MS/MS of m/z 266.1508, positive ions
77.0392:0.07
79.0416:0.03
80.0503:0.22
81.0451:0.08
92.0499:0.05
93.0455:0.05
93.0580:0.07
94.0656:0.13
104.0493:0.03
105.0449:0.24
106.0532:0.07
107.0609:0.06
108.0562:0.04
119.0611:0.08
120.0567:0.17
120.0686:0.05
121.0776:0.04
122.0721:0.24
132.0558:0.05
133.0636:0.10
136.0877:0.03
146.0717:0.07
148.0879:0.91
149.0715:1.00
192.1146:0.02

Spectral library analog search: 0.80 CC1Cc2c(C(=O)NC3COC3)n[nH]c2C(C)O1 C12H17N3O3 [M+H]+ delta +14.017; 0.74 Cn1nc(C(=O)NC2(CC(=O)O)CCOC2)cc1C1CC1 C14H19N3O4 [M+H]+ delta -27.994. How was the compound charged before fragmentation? [M+H]+. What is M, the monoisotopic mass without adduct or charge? 265.1426. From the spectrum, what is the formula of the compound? C13H19N3O3. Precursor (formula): C13H20N3O3+. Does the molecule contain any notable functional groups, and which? amide; pyrazole. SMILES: CC1Cc2c(C(=O)NC3COC3)nn(C)c2C(C)O1. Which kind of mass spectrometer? Bruker timsTOF Pro 2. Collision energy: 60 eV. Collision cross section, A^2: 162.3.
